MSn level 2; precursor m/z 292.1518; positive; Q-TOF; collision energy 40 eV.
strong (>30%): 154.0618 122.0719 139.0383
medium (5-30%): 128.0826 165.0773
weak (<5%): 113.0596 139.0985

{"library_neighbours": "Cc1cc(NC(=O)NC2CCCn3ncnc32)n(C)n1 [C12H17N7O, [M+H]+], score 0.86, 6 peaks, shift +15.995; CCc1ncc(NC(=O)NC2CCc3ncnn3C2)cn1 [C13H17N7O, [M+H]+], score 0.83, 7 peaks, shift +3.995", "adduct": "[M+H]+", "candidate_formulas": "C12H17N7O2 (+0.5 ppm), C9H21ClF3N5 (+2.6 ppm), C10H22N5O3P (-5.2 ppm), C14H23F2NOS (-8.0 ppm), C10H16F3N7 (+8.9 ppm); 21 CHNOPSFCl formulas within 10 ppm", "formula": "C12H17N7O2", "groups": "methoxy; urea; pyrazole", "smiles": "COc1cc(NC(=O)NC2CCCn3ncnc32)n(C)n1"}
